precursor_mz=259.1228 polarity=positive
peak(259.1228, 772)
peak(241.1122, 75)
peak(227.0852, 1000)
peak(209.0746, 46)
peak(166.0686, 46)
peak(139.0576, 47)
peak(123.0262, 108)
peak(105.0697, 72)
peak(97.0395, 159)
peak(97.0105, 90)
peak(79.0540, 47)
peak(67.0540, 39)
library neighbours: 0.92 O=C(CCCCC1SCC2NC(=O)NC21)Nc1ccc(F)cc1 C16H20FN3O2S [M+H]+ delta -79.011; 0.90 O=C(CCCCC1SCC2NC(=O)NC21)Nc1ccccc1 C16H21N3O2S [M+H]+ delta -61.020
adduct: [M+H]+
formula: C10H18N4O2S
name: Biotin hydrazide
smiles: N(N)C(=O)CCCCC1SCC2NC(=O)NC21
instrument: Orbitrap ID-X
collision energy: NCE 20/30/60 merged
